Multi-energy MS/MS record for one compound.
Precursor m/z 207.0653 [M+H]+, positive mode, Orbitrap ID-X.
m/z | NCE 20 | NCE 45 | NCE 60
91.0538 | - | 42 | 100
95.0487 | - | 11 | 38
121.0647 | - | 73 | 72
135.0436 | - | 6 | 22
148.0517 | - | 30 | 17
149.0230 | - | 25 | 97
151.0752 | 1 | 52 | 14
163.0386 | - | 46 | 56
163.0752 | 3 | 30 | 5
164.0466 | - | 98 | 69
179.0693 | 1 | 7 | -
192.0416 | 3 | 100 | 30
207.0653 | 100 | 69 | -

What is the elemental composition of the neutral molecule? C11H10O4. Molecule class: Phenylpropanoids and polyketides > Coumarins and derivatives. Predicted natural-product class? Shikimates and Phenylpropanoids > Coumarins. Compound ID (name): citropten. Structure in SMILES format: COc1cc(OC)c2ccc(=O)oc2c1. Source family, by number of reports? Rutaceae.
